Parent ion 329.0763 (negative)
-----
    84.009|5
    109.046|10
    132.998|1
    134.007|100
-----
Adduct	[M-H]-
Formula	C17H15FN2O2S
Groups	amide, alcohol, benzene ring, aryl fluoride
Smiles	O=C(NC(CO)Cc1cccc(F)c1)c1snc2ccccc12
Instrument	Bruker timsTOF Pro 2
Collision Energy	40 eV
Ccs	175.9
